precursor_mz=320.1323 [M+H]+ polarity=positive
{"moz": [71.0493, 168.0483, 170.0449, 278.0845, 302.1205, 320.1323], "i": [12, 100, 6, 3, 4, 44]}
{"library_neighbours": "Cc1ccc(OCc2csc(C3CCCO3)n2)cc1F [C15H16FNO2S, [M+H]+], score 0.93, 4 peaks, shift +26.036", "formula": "C17H21NO3S", "precursor_ion": "C17H22NO3S+", "fragments": "302.1205 C17H20NO2S+; 278.0845 C14H16NO3S+; 168.0483 C8H10NOS+; 71.0493 C4H7O+", "smiles": "CCCOc1ccc(OCc2csc(C3CCCO3)n2)cc1", "instrument": "Bruker timsTOF Pro 2", "collision_energy": "20 eV", "ccs": "179.5"}
